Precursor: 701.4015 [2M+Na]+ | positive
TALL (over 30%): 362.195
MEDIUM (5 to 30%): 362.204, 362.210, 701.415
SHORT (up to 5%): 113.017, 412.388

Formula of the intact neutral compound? C19H25N5O. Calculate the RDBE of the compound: 10. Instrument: Bruker timsTOF Pro 2. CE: 20 eV. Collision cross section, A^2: 266.2.
